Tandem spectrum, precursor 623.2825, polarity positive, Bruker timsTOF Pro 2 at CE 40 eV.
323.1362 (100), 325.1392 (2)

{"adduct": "[2M+Na]+", "formula": "C17H20N2O3", "precursor_ion": "C34H40N4NaO6+", "fragments": "323.1362 C17H20N2NaO3+"}
